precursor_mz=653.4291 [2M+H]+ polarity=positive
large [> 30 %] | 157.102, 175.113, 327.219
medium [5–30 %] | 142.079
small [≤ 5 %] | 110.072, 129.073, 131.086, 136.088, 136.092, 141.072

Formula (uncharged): C19H26N4O. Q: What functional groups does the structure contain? amide; benzene ring. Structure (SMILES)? C(=O)(NC(C)c1nnc2n1CCC2)c1ccccc1C(C)(C)CC. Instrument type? Bruker timsTOF Pro 2. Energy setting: 60 eV. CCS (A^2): 251.5.
